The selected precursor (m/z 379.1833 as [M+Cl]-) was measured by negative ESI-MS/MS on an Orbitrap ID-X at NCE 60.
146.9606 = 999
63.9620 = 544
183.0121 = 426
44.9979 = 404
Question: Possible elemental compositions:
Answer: C17H32N2O3S (+1.6 ppm), C20H28F4 (+3.4 ppm), C22H29FO2 (-3.7 ppm); 12 CHNOPSFCl formulas within 5 ppm
Question: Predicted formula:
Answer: C17H32N2O3S
Question: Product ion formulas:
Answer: 63.9620 O2S-
Question: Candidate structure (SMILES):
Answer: C1(CNC(=O)NCC2CCC(CCCC)CC2)CCS(=O)(=O)C1
